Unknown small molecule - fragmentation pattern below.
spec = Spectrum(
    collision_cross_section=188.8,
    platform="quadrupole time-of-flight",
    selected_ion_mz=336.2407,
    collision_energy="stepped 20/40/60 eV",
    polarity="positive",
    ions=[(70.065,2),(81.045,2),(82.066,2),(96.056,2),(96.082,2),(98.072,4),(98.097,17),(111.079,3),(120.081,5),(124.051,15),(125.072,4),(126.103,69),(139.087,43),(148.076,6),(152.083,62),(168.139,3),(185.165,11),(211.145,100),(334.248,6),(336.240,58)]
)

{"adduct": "[M+H]+", "neutral_mass": "335.2321", "precursor_ion": "C17H30N5O2+", "fragments": "211.145 C11H19N2O2+; 152.083 C7H10N3O+; 126.103 C6H12N3+", "formula": "C17H29N5O2", "smiles": "CCc1cc(NC(=O)NC2CCN(CC3CCOC3)CC2)n(C)n1"}
